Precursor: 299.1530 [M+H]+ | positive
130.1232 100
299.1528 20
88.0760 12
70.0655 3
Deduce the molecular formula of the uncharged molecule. C15H23ClN2O2
What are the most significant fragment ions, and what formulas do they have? 130.1232 C7H16NO+; 88.0760 C4H10NO+
Notes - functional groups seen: amide, alcohol, tertiary amine, benzene ring, aryl chloride
SMILES: CC(O)CN(CCC(=O)Nc1ccccc1Cl)C(C)C
What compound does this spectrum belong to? N-(2-chlorophenyl)-3-[(2-hydroxypropyl)(propan-2-yl)amino]propanamide
MS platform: Bruker timsTOF Pro 2
Collision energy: stepped 20/40/60 eV
CCS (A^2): 172.5
